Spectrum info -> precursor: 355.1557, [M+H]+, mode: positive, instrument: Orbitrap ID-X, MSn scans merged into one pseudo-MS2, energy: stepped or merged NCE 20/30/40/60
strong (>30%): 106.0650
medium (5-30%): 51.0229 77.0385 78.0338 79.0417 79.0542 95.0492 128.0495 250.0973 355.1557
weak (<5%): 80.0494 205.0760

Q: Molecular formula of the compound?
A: C22H18N4O
Q: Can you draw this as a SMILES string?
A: O=C(NCCc1ccncc1)c1cc(-c2ccccn2)nc2ccccc12
